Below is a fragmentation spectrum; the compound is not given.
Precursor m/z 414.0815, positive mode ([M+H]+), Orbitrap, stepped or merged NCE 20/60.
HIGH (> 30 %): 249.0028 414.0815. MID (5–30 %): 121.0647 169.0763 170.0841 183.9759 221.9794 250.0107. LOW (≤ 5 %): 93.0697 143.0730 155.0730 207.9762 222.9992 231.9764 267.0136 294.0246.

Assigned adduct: [M+H]+. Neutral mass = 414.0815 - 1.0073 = 413.0742 Da.
The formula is C20H20BrN3O2 (+0.8 ppm, RDBE 12).
Observed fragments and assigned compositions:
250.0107 C11H11BrN2+, loss of C9H10NO2
249.0028 C11H10BrN2+, loss of C9H11NO2
221.9794 C9H7BrN2+, loss of C11H14NO2
207.9762 C9H7BrN+, loss of C11H14N2O2
183.9759 C7H7BrN+, loss of C13H14N2O2
170.0841 C11H10N2+, loss of C9H11BrNO2
169.0763 C11H9N2+, loss of C9H12BrNO2
143.0730 C10H9N+, loss of C10H12BrN2O2
121.0647 C8H9O+, loss of C12H12BrN3O
The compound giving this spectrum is (Rac)-NMDAR antagonist 1, C20H20BrN3O2, SMILES O=C(NCCc1ccc(O)cc1)C1CCC2=Nc3ccc(Br)cc3CN21.
